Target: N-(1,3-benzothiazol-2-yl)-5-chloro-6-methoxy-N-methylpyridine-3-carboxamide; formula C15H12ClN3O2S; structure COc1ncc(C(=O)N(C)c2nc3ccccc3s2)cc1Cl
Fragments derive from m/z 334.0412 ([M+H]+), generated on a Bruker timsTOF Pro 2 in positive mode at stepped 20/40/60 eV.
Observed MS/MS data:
mass:334.0414 | abundance:15 | label:C15H13ClN3O2S+
mass:183.0322 | abundance:9 | label:C8H8ClN2O+
mass:170.0007 | abundance:100 | label:C7H5ClNO2+
mass:142.0057 | abundance:12 | label:C6H5ClNO+
mass:126.9823 | abundance:8 | label:C5H2ClNO+
mass:114.0109 | abundance:7 | label:C5H5ClN+
mass:98.9872 | abundance:3 | label:C4H2ClN+
mass:86.9997 | abundance:3
mass:78.0340 | abundance:2 | label:C5H4N+
mass:72.9842 | abundance:9
